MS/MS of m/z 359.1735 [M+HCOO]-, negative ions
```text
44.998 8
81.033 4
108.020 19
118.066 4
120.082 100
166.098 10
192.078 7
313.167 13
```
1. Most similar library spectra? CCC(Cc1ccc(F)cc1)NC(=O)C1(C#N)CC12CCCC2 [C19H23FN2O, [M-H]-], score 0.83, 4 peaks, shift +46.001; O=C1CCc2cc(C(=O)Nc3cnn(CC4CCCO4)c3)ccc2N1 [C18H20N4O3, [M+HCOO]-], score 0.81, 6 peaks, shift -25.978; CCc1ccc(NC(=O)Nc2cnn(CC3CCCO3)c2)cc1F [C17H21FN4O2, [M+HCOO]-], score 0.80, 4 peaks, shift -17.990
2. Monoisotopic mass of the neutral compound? 314.1743
3. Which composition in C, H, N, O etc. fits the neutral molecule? C17H22N4O2
4. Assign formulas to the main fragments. 313.167 C17H21N4O2-; 192.078 C9H10N3O2-; 166.098 C8H12N3O-; 120.082 C8H10N-; 118.066 C8H8N-; 108.020 C4H2N3O-; 81.033 C3H3N3-
5. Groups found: urea, benzene ring, pyrazole
6. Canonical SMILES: Cc1ccc(NC(=O)Nc2cnn(C3CCOCC3)c2)cc1C
7. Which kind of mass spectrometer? Orbitrap ID-X, MSn scans merged into one pseudo-MS2
8. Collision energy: merged NCE 15/20/40/60
